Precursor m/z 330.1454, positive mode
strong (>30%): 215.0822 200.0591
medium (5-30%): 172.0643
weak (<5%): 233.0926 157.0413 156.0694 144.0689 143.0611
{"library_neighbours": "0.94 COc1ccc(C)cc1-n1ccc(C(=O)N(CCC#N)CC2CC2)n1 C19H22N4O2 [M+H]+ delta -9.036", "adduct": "[M+H]+", "formula": "C17H19N3O4", "fragments": "215.0822 C12H11N2O2+; 200.0591 C11H8N2O2+; 172.0643 C10H8N2O+; 156.0694 C10H8N2+; 143.0611 C9H7N2+", "smiles": "COc1ccc(C)cc1-n1ccc(C(=O)N2CCCC2C(=O)O)n1", "instrument": "Bruker timsTOF Pro 2", "collision_energy": "40 eV", "ccs": "179.8"}
